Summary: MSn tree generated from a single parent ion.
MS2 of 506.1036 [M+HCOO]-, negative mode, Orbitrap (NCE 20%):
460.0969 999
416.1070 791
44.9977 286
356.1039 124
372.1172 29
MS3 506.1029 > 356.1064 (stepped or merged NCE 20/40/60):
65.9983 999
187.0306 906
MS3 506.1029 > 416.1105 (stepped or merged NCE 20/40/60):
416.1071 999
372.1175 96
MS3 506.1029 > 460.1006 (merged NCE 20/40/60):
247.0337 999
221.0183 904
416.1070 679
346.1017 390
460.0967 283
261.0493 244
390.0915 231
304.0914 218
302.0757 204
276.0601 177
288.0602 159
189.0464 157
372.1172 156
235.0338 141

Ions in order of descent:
C22H21FN3O8S- -(CH2O2)-> C21H19FN3O6S-
formula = C21H20FN3O6S
smiles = Cc1oc(=O)oc1CN1CCN(c2cc3c(cc2F)c(=O)c(C(=O)O)c2n3C(C)S2)CC1
name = Prulifloxacin
